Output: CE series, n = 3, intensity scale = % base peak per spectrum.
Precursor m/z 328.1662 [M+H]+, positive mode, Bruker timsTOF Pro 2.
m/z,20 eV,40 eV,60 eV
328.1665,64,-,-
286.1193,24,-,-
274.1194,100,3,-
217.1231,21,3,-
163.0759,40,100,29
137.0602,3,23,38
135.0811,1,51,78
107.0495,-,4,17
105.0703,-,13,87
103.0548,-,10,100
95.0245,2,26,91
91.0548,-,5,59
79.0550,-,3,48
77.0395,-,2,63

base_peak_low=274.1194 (C14H16N3O3+); base_peak_high=103.0548 (C8H7+)
Molecular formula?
C18H21N3O3
What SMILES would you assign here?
COc1ccc2c(c1)OCC(NC(=O)c1ccnn1C1CCC1)C2
